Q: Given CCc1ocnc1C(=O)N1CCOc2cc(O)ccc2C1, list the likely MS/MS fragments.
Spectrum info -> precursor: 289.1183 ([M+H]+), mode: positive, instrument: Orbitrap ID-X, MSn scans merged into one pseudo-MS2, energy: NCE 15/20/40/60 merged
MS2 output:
45.0335 14 C2H5O+
57.0335 9 C3H5O+
68.0131 6 C3H2NO+
68.0495 7 C4H6N+
123.0553 48 C6H7N2O+
124.0393 9 C6H6NO2+
142.0499 20
167.0817 100 C8H11N2O2+
